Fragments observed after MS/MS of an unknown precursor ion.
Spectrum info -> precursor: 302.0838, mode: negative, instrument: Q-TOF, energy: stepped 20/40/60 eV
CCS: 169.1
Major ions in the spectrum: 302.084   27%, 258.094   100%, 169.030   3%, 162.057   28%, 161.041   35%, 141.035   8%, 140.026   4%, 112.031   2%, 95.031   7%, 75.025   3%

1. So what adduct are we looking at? [M-H]-
2. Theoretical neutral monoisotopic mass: 303.0907
3. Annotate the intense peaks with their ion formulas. 258.094 C15H13FNO2-, 169.030 C11H5O2-, 161.041 C10H6FO-, 141.035 C10H5O-, 140.026 C10H4O-, 95.031 C6H4F-
4. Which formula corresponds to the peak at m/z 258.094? C15H13FNO2-
5. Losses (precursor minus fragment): CO2 (carbon dioxide) to 258.094
6. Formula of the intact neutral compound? C16H14FNO4
7. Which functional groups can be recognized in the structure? carboxylic acid, amide, benzene ring, pyrrolidine, furan, aryl fluoride
8. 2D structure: O=C(O)C1CCCN1C(=O)c1ccc(-c2ccccc2F)o1
